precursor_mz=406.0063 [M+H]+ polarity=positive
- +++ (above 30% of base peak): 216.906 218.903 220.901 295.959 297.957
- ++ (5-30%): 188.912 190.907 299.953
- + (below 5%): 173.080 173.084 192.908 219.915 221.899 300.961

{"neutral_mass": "404.9992", "formula": "C16H13BrClN5O", "smiles": "Cc1ccc(-n2nc(C)cc2NC(=O)c2ccc(Br)c(Cl)c2)nn1", "instrument": "Bruker timsTOF Pro 2", "collision_energy": "40 eV", "ccs": "187.9"}
